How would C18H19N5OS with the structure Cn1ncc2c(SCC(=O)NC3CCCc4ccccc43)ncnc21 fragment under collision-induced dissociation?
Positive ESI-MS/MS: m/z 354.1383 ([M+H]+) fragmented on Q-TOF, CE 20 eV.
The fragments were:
131.086: 100 = C10H11+
207.034: 97 = C8H7N4OS+
209.031: 6
224.061: 29 = C8H10N5OS+
354.139: 8 = C18H20N5OS+
